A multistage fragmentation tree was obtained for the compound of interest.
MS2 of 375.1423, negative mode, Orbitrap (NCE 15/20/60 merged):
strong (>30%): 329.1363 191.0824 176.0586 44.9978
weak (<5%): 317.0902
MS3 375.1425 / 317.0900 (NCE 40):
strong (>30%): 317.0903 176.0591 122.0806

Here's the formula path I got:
C16H19N6O5-, minus C2H6N2 gives C14H13N4O5-
Q: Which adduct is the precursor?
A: [M+HCOO]-
Q: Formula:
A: C15H18N6O3
Q: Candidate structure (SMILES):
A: COc1cc2c(cc1NC(=O)NCc1cnn(C)n1)NC(=O)CC2
